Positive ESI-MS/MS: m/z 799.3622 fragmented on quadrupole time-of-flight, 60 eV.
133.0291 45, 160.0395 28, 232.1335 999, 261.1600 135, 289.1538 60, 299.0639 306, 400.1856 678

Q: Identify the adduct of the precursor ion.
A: [2M+H]+
Q: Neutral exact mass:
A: 399.1770
Q: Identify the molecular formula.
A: C19H24F3N3O3
Q: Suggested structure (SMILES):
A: CCCN(CCC)C(=O)c1cccc(C(=O)N2CC(=O)N(CC(F)(F)F)C2)c1
